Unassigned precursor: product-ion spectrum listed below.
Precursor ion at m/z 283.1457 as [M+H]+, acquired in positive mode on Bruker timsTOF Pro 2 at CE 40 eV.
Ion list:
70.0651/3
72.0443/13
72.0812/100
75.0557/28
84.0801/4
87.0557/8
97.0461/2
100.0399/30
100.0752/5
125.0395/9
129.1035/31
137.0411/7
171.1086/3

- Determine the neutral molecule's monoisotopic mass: 282.1380
- What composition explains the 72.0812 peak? C4H10N+
- Neutral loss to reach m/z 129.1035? C8H7FO2
- Give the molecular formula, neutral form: C14H19FN2O3
- Calc. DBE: 6
- Enter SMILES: CCC(CNC(=O)CNC(C)=O)Oc1cccc(F)c1
